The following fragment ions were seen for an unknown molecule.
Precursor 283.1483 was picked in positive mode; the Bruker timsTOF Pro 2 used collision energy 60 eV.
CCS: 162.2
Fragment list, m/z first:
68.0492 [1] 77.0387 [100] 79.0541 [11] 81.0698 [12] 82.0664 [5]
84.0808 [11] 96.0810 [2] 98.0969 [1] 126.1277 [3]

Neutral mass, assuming [M+H]+: 283.1483 - 1.0073 = 282.1410 Da.
22 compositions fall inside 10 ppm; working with C14H22N2O2S (+2.9 ppm; RDBE 5).
Proposed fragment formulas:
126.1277 C8H16N+, loss of C6H7NO2S
84.0808 C5H10N+, loss of C9H13NO2S
82.0664 C5H8N+, loss of C9H15NO2S
81.0698 C6H9+, loss of C8H14N2O2S
79.0541 C6H7+, loss of C8H16N2O2S
77.0387 C6H5+, loss of C8H18N2O2S; phenyl
Assigned: N-[2-(dimethylamino)cyclohexyl]benzenesulfonamide / C14H22N2O2S / CN(C)C1CCCCC1NS(=O)(=O)c1ccccc1
